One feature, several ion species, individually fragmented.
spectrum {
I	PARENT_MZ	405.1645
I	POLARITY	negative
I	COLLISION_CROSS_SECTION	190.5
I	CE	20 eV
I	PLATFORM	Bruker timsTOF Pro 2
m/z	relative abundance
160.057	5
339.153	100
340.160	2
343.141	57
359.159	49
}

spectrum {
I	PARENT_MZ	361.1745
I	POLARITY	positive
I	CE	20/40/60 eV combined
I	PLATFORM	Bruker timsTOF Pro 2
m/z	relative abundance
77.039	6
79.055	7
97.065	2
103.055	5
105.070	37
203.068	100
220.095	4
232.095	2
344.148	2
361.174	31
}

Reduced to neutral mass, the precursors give 360.1663 from 405.1645 as [M+HCOO]-; 360.1672 from 361.1745 as [M+H]+.
{"formula": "C17H23F3N2O3", "fragments": "from the [M+H]+ precursor, 220.095 C10H13F3NO+; 203.068 C10H10F3O+; 105.070 C8H9+; 103.055 C8H7+; 79.055 C6H7+", "smiles": "Cc1ccc(CNC(=O)C2(CN)CCOCC2)c(OCC(F)(F)F)c1"}
